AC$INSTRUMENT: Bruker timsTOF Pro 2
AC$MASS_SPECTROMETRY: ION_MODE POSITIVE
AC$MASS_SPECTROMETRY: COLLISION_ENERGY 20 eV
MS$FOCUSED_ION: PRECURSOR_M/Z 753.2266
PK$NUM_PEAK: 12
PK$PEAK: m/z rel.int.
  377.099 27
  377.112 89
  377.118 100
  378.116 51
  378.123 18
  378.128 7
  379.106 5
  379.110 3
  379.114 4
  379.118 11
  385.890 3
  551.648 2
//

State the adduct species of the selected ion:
[2M+H]+
Exact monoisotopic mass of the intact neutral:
376.1093
Formula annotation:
C18H20N2O5S
Identify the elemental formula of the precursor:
C36H41N4O10S2+
